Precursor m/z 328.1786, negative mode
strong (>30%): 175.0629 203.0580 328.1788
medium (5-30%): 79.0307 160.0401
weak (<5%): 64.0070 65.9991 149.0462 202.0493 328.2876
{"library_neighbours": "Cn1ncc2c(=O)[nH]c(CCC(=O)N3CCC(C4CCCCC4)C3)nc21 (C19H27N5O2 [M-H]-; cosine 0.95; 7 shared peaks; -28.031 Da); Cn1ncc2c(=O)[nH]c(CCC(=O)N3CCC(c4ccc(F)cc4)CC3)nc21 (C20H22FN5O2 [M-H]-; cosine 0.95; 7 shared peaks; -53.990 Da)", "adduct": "[M-H]-", "formula": "C17H23N5O2", "fragments": "203.0580 C9H7N4O2-, 175.0629 C8H7N4O-", "rdbe": "9", "smiles": "Cn1ncc2c(=O)[nH]c(CCC(=O)N3CC(C4CCCC4)C3)nc21", "name": "6-[3-(3-cyclopentylazetidin-1-yl)-3-oxopropyl]-1-methyl-1H,4H,5H-pyrazolo[3,4-d]pyrimidin-4-one", "instrument": "Bruker timsTOF Pro 2", "collision_energy": "stepped 20/40/60 eV", "ccs": "180.0"}
